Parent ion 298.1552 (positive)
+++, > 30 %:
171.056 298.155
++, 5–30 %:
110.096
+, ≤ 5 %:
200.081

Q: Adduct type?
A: [M+H]+
Q: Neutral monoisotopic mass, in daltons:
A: 297.1477
Q: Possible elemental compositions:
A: C17H19N3O2 (+0.7 ppm), C12H19F4N3O (+5.0 ppm), C16H24ClNO2 (-5.5 ppm), C13H15N9 (+9.7 ppm); 23 CHNOPSFCl formulas within 10 ppm
Q: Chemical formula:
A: C17H19N3O2
Q: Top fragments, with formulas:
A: 200.081 C11H10N3O+, 171.056 C10H7N2O+, 110.096 C7H12N+
Q: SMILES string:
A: C1CC(C2CN(C(=O)c3cccc(-n4cccn4)c3)C2)CO1
Q: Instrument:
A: Bruker timsTOF Pro 2
Q: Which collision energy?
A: 20 eV
Q: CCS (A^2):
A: 168.3
